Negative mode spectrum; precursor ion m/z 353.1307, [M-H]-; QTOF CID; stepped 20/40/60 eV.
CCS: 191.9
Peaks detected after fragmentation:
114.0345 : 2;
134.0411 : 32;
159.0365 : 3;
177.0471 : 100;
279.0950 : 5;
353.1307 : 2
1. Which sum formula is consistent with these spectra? C20H19FN2O3
2. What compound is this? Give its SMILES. COC(=O)CC(NC(=O)c1cc2cc(F)ccc2[nH]1)c1ccc(C)cc1
